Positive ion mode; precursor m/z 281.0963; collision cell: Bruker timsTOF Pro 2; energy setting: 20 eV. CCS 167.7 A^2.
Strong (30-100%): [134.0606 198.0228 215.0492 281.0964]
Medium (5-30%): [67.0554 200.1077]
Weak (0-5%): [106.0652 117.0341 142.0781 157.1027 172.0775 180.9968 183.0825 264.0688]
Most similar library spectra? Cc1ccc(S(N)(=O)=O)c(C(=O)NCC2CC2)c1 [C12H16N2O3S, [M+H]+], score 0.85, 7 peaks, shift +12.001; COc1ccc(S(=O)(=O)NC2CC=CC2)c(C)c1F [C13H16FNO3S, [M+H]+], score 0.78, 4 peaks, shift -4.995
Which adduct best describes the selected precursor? [M+H]+
Formula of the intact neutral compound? C13H16N2O3S
What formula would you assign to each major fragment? 215.0492 C8H11N2O3S+, 200.1077 C13H14NO+, 198.0228 C8H8NO3S+, 134.0606 C8H8NO+, 67.0554 C5H7+
SMILES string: Cc1ccc(S(N)(=O)=O)c(C(=O)NC2CC=CC2)c1
